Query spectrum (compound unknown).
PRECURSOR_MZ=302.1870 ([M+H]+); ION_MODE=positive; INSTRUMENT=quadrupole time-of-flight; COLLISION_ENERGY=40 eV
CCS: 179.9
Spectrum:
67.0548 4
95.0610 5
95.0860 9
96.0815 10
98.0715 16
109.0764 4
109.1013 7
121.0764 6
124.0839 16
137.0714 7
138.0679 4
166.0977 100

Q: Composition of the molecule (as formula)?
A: C17H23N3O2
Q: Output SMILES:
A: O=C1CC(c2noc(CC3CC4CCC3C4)n2)CN1C1CC1
Q: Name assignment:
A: 4-[5-({bicyclo[2.2.1]heptan-2-yl}methyl)-1,2,4-oxadiazol-3-yl]-1-cyclopropylpyrrolidin-2-one
